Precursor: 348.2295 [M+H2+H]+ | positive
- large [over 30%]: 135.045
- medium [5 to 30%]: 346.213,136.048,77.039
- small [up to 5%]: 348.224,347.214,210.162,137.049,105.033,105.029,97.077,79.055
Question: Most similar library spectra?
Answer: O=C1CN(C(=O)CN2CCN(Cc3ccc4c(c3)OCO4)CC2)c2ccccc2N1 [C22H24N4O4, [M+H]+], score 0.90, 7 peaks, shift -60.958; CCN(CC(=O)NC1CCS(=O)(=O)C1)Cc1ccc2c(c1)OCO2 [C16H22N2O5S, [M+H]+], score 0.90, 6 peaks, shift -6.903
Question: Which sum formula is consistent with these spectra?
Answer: C19H27N3O3
Question: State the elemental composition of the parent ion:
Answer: C19H30N3O3+
Question: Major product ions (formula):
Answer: 135.045 C8H7O2+; 105.033 C7H5O+; 79.055 C6H7+; 77.039 C6H5+
Question: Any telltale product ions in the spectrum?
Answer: 135.045 = methylenedioxybenzyl or methoxybenzoyl; 77.039 = phenyl
Question: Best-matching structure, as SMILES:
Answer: CC(NC(=O)CN1CCN(Cc2ccc3c(c2)OCO3)CC1)C1CC1
Question: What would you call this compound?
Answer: 2-{4-[(1,3-dioxaindan-5-yl)methyl]piperazin-1-yl}-N-(1-cyclopropylethyl)acetamide
Question: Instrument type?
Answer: Bruker timsTOF Pro 2
Question: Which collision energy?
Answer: 20/40/60 eV combined
